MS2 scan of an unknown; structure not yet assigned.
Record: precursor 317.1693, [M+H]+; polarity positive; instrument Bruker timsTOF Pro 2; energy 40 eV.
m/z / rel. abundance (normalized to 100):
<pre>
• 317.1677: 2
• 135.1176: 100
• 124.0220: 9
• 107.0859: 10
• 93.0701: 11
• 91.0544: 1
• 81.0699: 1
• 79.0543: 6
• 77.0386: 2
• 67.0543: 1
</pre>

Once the [M+H]+ adduct is accounted for, M = 317.1693 - 1.0073 = 316.1620 Da.
Formula: C18H24N2OS, +3.4 ppm, RDBE 8 (one of 35 candidates at 10 ppm).
Main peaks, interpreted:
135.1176 C10H15+, loss of C8H10N2OS
124.0220 C6H6NS+, loss of C12H19NO
107.0859 C8H11+, loss of C10H14N2OS
93.0701 C7H9+, loss of C11H16N2OS
79.0543 C6H7+, loss of C12H18N2OS
Final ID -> O=C(CSCc1cccnc1)NC12CC3CC(CC(C3)C1)C2 | C18H24N2OS
